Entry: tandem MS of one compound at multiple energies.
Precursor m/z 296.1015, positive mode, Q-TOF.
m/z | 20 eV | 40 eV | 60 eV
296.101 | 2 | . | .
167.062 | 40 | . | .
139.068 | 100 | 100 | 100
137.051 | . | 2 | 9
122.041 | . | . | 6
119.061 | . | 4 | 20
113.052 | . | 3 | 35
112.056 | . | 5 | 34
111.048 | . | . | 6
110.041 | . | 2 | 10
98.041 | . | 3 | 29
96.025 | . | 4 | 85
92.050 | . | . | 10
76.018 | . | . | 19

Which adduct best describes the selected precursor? [M+H]+. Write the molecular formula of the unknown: C14H12F3N3O. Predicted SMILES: CN(CC(=O)Nc1cc(F)cc(F)c1)c1ncccc1F.
